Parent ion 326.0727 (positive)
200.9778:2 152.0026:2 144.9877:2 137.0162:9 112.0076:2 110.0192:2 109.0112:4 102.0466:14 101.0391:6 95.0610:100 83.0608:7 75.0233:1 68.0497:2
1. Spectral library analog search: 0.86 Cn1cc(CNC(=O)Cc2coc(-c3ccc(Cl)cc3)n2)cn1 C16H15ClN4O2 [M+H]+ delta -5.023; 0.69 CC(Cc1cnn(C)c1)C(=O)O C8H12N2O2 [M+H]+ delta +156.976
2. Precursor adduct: [M+H]+
3. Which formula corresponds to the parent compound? C14H16ClN3O2S
4. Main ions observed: 102.0466 C8H6+, 95.0610 C5H7N2+, 83.0608 C4H7N2+
5. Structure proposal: CN(Cc1ccnn1C)C1CS(=O)(=O)c2ccc(Cl)cc21
6. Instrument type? Bruker timsTOF Pro 2
7. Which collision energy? 60 eV
8. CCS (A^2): 166.5
